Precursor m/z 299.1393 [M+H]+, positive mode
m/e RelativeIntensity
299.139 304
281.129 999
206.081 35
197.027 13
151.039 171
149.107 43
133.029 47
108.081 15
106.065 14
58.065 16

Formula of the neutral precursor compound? C17H18N2O3
For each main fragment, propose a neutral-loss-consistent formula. 281.129 C17H17N2O2+; 206.081 C11H12NO3+; 151.039 C8H7O3+; 149.107 C9H13N2+; 133.029 C8H5O2+
Total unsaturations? 10
Write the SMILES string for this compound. O=C(O)c1cccc2c1OCCN(CCc1cccnc1)C2
Instrument: Orbitrap ID-X
Energy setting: NCE 20
